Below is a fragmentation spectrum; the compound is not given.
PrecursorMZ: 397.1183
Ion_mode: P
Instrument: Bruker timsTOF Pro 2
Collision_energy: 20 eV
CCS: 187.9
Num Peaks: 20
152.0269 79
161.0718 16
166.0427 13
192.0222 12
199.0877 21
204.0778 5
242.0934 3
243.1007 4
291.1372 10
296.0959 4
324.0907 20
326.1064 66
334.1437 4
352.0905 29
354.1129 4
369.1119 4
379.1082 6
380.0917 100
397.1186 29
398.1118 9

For [M+H]+ the neutral molecule weighs 397.1183 - 1.0073 = 396.1110.
How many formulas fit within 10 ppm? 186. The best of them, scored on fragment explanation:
C12H22ClF4N4O2P +1.3 ppm, 90%
C11H19Cl2FN10O +1.5 ppm, 87%
C10H19ClFN10O2P +1.9 ppm, 91%
C19H17ClN6O2 +2.2 ppm, 91%
Coverage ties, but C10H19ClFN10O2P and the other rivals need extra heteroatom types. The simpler C19H17ClN6O2 is right (+2.2 ppm; RDBE 14).
What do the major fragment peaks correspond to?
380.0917 C19H15ClN5O2+, loss of ammonia (H3N)
379.1082 C19H16ClN6O+, loss of water (H2O)
354.1129 C18H17ClN5O+, loss of isocyanic acid (CHNO)
324.0907 C18H15ClN3O+, loss of CH3N3O
291.1372 C16H15N6+, loss of C3H3ClO2
161.0718 C9H9N2O+, loss of C10H9ClN4O
Fragment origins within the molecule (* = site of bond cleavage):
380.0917 *C(=O)N1CCc2ccc(NC(=O)c3nnn(-c4ccccc4Cl)c3C)cc21
354.1129 *N1CCc2ccc(NC(=O)c3nnn(-c4ccccc4Cl)c3C)cc21
161.0718 *c1ccc2c(c1)N(C(N)=O)CC2
Solution: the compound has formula C19H17ClN6O2 and SMILES Cc1c(C(=O)Nc2ccc3c(c2)N(C(N)=O)CC3)nnn1-c1ccccc1Cl.
